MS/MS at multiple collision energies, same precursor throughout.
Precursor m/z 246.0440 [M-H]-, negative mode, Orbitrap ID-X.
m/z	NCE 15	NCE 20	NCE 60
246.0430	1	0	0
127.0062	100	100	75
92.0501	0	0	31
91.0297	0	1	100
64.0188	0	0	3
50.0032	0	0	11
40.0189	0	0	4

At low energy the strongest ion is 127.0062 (C5H4ClN2-), but at high energy 91.0297 (C5H3N2-) outgrows it.
What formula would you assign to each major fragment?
127.0062 C5H4ClN2-; 92.0501 C6H6N-; 91.0297 C5H3N2-
Formula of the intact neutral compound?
C12H10ClN3O
Elucidated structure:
O=C(Nc1ccccc1)Nc1ccnc(Cl)c1
Identified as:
Forchlorfenuron
